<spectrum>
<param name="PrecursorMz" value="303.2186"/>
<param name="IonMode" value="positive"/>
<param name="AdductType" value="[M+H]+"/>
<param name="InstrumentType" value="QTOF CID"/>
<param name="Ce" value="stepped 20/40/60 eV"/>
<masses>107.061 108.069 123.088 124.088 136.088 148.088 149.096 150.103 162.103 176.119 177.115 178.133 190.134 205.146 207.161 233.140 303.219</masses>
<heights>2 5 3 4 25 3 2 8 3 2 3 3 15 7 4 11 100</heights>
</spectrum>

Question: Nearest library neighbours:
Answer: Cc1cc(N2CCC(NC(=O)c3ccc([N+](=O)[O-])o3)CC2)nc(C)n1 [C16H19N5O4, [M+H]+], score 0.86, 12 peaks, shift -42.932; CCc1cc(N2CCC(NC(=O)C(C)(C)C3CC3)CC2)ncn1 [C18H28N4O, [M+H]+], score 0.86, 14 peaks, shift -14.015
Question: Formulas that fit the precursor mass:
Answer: C17H26N4O (+2.2 ppm), C15H31N2O2P (-3.3 ppm), C12H26F4N4 (+6.5 ppm), C16H30O5 (+6.6 ppm); 9 CHNOPSFCl formulas within 10 ppm
Question: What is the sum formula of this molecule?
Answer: C17H26N4O
Question: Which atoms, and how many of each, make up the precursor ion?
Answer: C17H27N4O+
Question: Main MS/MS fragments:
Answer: 233.140 C12H17N4O+, 207.161 C11H19N4+, 205.146 C11H17N4+, 190.134 C11H16N3+, 150.103 C8H12N3+, 136.088 C7H10N3+, 124.088 C6H10N3+, 108.069 C6H8N2+
Question: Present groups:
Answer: amide; piperidine; pyrimidine
Question: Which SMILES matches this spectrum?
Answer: c1(N2CCC(NC(=O)C(C)(C)C=C)CC2)cc(CC)ncn1
